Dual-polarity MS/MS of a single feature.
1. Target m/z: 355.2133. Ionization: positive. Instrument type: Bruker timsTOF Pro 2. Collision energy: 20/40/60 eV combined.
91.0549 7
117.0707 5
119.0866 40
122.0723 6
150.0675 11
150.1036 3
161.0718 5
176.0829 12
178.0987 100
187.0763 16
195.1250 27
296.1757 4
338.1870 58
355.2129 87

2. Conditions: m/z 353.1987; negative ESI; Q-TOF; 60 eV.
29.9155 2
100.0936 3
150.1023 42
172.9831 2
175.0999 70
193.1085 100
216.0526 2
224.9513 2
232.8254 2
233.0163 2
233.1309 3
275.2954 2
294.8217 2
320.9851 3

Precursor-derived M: 354.2060 from 355.2133 as [M+H]+, 354.2060 from 353.1987 as [M-H]-.
Assigned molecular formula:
C20H26N4O2
Product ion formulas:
from the [M-H]- precursor, 193.1085 C9H13N4O-, 175.0999 C9H11N4-, 150.1023 C8H12N3-
Proposed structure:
Cc1ccccc1C(C)CC(=O)N1CCC(c2nc(C(N)=O)c[nH]2)CC1
Common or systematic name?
2-{1-[3-(2-methylphenyl)butanoyl]piperidin-4-yl}-1H-imidazole-4-carboxamide
